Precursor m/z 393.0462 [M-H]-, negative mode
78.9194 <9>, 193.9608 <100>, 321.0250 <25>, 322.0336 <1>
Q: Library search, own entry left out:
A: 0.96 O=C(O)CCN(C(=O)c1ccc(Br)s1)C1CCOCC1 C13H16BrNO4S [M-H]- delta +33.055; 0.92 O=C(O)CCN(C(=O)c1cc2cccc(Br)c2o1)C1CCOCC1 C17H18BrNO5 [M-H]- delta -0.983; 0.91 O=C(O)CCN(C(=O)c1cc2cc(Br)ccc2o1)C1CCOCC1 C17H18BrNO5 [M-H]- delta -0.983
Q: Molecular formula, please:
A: C17H19BrN2O4
Q: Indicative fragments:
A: 78.9194 = bromide
Q: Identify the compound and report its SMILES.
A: OC(=O)CCN(C(=O)c1[nH]c2ccccc2c1Br)C1CCOCC1
Q: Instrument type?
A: Bruker timsTOF Pro 2
Q: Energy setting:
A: 40 eV
Q: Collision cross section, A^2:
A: 183.2
